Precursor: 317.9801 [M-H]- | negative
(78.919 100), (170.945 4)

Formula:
C11H14BrNO3S
Proposed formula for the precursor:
C11H13BrNO3S-
Which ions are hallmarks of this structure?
78.919 = bromide
2D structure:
CCCCC(=O)NS(=O)(=O)c1ccccc1Br
Instrument:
Orbitrap ID-X
Energy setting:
NCE 30%
